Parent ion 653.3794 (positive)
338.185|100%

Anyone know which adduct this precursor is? [2M+Na]+
Molecular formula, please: C18H25N3O2
MS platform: Bruker timsTOF Pro 2
Which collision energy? 40 eV
CCS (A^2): 253.0
